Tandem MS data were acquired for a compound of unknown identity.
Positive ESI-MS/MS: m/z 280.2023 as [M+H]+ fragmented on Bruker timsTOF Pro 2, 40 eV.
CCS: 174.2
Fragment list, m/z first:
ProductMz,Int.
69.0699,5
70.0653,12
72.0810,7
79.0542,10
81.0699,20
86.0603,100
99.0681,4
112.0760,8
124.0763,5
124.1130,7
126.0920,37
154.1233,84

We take [M+H]+, so the intact neutral weighs 280.2023 - 1.0073 = 279.1950 Da.
Candidate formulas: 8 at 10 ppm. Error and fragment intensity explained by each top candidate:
C8H25N9S -1.2 ppm, 83%
C15H25N3O2 +1.2 ppm, 100%
C12H26FN3O3 -2.9 ppm, 43%
C13H30NO3P -4.7 ppm, 43%
C8H22FN9O +6.8 ppm, 95%
C15H25N3O2 accounts for the largest share of fragment intensity and is selected (+1.2 ppm, RDBE 5).
Here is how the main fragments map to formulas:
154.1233 C9H16NO+, loss of C6H10N2O
126.0920 C7H12NO+, loss of C8H14N2O
112.0760 C6H10NO+, loss of C9H16N2O
86.0603 C4H8NO+, loss of C11H18N2O
81.0699 C6H9+, loss of C9H17N3O2
79.0542 C6H7+, loss of C9H19N3O2
70.0653 C4H8N+, loss of C11H18N2O2
Fragment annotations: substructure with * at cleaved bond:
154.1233 *CN1CCOC(C2CCC2)C1
86.0603 *C1CN(*)CCO1
81.0699 *CC(*)C1CCC1
79.0542 *CC(*)C1CCC1
Confirmed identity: 4-[(5-tert-butyl-1,2,4-oxadiazol-3-yl)methyl]-2-cyclobutylmorpholine, C15H25N3O2, CC(C)(C)c1nc(CN2CCOC(C3CCC3)C2)no1
